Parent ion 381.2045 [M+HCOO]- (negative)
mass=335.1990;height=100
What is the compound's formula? C19H24N6. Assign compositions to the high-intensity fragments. 335.1990 C19H23N6-. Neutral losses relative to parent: CH2O2 (formic acid from the adduct) to 335.1990. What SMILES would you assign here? CCc1cc(N2CCC(NCc3ccc4nc[nH]c4c3)CC2)ncn1. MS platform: Orbitrap ID-X. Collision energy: 20% (normalized).
